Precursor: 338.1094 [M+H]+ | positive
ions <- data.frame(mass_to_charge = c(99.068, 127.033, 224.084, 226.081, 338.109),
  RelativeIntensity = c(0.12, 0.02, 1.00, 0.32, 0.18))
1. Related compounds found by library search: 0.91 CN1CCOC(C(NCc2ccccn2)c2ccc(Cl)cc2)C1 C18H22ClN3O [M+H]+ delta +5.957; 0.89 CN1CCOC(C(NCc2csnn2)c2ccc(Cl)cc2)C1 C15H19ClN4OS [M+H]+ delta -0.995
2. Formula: C16H20ClN3OS
3. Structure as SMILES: CN1CCOC(C(NCc2cscn2)c2ccc(Cl)cc2)C1
4. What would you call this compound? [(4-chlorophenyl)(4-methylmorpholin-2-yl)methyl][(1,3-thiazol-4-yl)methyl]amine
5. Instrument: Bruker timsTOF Pro 2
6. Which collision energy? 20 eV
7. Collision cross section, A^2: 177.7
